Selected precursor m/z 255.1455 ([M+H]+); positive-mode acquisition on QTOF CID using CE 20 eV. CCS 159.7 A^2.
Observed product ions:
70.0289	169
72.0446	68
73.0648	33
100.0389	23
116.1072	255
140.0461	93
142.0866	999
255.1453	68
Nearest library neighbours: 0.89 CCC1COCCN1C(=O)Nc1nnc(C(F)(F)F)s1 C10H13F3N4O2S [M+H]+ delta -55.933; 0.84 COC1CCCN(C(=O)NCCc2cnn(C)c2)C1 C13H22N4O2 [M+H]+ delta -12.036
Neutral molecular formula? C11H18N4O3
Which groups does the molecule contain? urea, morpholine
Write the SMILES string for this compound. c1(C)noc(CNC(=O)N2CCOC(CC)C2)n1
Proposed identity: 2-ethyl-N-[(3-methyl-1,2,4-oxadiazol-5-yl)methyl]morpholine-4-carboxamide
